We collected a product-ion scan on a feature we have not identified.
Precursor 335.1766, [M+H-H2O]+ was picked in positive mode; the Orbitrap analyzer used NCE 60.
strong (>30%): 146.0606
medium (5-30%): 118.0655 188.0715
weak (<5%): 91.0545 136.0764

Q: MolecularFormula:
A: C21H24N2O3
Q: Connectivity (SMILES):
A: c1c(C)cc(C(O)CNC(=O)c2ccc3c(c2)CCN3C(C)=O)cc1C
